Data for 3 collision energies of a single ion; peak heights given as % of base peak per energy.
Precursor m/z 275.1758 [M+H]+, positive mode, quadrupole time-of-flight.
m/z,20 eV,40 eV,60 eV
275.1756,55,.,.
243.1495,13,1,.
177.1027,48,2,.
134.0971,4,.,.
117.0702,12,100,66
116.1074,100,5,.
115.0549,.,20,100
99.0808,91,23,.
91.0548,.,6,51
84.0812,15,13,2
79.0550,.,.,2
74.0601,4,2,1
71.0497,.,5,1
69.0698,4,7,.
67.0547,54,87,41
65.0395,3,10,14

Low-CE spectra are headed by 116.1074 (C6H14NO+); high-CE spectra are headed by 115.0549 (C9H7+).
Fragments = 243.1495 C15H19N2O+; 177.1027 C10H13N2O+; 117.0702 C9H9+; 116.1074 C6H14NO+; 115.0549 C9H7+; 99.0808 C6H11O+; 91.0548 C7H7+; 84.0812 C5H10N+
Formula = C16H22N2O2
Smiles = C(=O)(NC1Cc2ccccc2C1)NC(COC)C1CC1
